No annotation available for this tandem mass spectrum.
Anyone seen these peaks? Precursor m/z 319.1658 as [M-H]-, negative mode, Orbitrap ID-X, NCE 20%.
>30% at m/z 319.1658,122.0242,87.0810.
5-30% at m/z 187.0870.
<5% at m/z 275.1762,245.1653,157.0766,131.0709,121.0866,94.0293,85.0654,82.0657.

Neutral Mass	320.1736
Precursor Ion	C17H23N2O4-
Fragments	275.1762 C16H23N2O2-, 187.0870 C11H11N2O-, 157.0766 C10H9N2-, 122.0242 C6H4NO2-, 94.0293 C5H4NO-, 87.0810 C5H11O-, 85.0654 C5H9O-
Neutral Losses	CO2 (carbon dioxide) to 275.1762
Formula	C17H24N2O4
Rdbe	7
Groups	carboxylic acid; amide; pyridine; piperidine
Smiles	CC(C)CCOC1CCN(C(=O)c2ccc(C(=O)O)cn2)CC1
